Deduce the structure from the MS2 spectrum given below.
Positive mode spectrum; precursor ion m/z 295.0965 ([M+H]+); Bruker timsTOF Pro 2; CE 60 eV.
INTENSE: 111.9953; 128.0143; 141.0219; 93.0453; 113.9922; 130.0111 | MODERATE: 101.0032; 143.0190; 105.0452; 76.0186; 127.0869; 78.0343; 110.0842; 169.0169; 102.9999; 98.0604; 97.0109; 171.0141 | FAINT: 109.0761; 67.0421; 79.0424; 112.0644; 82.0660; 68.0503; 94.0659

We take [M+H]+, so the intact neutral weighs 295.0965 - 1.0073 = 294.0892 Da.
47 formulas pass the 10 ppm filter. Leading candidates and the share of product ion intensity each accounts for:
C8H12F2N6O4 +1.4 ppm, 80%
C13H15ClN4O2 +3.0 ppm, 80%
C12H15N4O3P +3.6 ppm, 80%
C9H19N4O3PS -7.9 ppm, 82%
NOTE: C13H15ClN4O2 and C9H19N4O3PS tie on coverage -> reporting C13H15ClN4O2 (+3.0 ppm, RDBE 8)
With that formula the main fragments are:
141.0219 C6H6ClN2+, loss of C7H10N2O2
127.0869 C6H11N2O+, loss of C7H5ClN2O
111.9953 C5H3ClN+, loss of C8H13N3O2
105.0452 C6H5N2+, loss of C7H11ClN2O2
93.0453 C5H5N2+, loss of C8H11ClN2O2
78.0343 C5H4N+, loss of C8H12ClN3O2
76.0186 C5H2N+, loss of C8H14ClN3O2
Observed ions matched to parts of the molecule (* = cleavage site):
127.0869 *Oc1c(C)nn(C)c1C
111.9953 *c1ncccc1Cl
78.0343 *c1cccnc1*
76.0186 *c1cccnc1*
Pretty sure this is Cc1nn(C)c(C)c1OCC(=O)Nc1ncccc1Cl - formula checks out as C13H15ClN4O2.
